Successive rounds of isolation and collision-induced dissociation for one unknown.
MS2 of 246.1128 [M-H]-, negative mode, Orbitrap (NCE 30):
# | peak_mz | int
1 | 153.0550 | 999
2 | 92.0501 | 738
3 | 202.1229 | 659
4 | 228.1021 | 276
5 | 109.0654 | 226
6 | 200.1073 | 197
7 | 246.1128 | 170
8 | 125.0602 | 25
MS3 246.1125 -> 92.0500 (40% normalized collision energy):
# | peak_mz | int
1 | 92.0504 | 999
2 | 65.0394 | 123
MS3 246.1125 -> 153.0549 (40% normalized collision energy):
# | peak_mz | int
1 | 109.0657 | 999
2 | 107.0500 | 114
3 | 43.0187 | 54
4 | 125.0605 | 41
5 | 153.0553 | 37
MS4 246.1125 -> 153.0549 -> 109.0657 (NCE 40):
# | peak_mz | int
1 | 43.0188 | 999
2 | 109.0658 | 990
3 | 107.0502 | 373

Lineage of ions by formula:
C14H16NO3- -(C8H10O3)-> C6H6N-
C14H16NO3- -(C6H7N)-> C8H9O3- -(CO2)-> C7H9O-
- Write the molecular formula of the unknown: C14H17NO3
- 2D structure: C1CCCC(C(=O)Nc2ccccc2)C1C(=O)O
